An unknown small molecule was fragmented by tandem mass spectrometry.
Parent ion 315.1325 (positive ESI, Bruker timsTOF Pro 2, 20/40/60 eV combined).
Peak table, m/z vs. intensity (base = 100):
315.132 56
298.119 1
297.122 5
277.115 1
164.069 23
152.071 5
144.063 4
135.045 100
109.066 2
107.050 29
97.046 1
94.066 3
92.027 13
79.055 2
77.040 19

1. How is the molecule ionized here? [M+H]+
2. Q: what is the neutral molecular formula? C15H17F3N2O2
3. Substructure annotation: amide; methoxy; secondary amine; benzene ring; piperidine; pyrrolidine; trifluoromethyl
4. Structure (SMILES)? COc1cccc(C(=O)NCC23CNCC2(C(F)(F)F)C3)c1
